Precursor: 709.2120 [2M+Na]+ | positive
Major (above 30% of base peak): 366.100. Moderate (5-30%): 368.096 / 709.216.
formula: C16H17N5O2S
instrument: Bruker timsTOF Pro 2
collision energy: 20 eV
ccs: 245.8
